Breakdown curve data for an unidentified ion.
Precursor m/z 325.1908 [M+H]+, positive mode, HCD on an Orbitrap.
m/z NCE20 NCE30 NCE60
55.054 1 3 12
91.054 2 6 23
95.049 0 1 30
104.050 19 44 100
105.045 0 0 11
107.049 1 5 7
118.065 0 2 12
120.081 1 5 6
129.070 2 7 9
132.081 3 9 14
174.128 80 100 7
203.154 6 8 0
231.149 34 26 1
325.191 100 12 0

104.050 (C7H6N+) becomes the base peak at high energy, while 325.191 (C20H25N2O2+) holds that role at low energy.
fragments	231.149 C14H19N2O+; 174.128 C12H16N+; 132.081 C9H10N+; 118.065 C8H8N+; 104.050 C7H6N+; 95.049 C6H7O+; 91.054 C7H7+; 55.054 C4H7+
formula	C20H24N2O2
smiles	CCCCCC(=NNC(=O)COc1ccccc1)c1ccccc1
name	2-PHENOXY-N'-[(1Z)-1-PHENYLHEXYLIDENE]ACETOHYDRAZIDE
